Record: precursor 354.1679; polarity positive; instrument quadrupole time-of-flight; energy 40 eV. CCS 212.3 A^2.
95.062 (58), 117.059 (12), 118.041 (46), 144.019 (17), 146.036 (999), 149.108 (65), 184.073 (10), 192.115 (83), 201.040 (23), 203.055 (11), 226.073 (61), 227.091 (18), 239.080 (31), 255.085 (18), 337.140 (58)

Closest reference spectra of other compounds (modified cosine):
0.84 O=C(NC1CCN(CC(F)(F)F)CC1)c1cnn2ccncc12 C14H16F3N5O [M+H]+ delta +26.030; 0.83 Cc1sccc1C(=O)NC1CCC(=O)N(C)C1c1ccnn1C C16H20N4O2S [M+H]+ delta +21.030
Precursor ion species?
[M+H]+
Formula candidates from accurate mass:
C17H19N7O2 (+1.7 ppm), C16H24ClN5O2 (-3.5 ppm), C14H23N7O2S (-7.8 ppm); 52 CHNOPSFCl formulas within 10 ppm
Molecular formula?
C17H19N7O2
Output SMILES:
Cn1cc(C2CCCCN2C(=O)c2ccnc3c(C(N)=O)cnn23)cn1
Common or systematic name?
7-[2-(1-methyl-1H-pyrazol-4-yl)piperidine-1-carbonyl]pyrazolo[1,5-a]pyrimidine-3-carboxamide
